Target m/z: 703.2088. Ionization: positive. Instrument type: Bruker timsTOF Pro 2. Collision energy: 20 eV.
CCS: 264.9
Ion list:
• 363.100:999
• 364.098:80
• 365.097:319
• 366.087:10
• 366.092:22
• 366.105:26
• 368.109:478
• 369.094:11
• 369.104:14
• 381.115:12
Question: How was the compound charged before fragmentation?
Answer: [2M+Na]+
Question: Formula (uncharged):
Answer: C18H17ClN4O
